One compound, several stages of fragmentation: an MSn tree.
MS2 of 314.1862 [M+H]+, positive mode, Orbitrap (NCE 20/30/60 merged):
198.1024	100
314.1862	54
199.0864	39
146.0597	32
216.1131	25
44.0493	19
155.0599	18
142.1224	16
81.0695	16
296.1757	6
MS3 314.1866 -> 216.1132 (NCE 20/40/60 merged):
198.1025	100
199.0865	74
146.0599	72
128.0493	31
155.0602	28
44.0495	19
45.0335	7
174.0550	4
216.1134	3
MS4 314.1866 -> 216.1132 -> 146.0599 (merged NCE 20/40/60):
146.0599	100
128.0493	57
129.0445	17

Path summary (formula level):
C18H24N3O2+ -(C6H10O)-> C12H14N3O+
FORMULA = C18H23N3O2
SMILES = CC(C)CCC(=O)NCCNC(=O)c1ccc2ccccc2n1
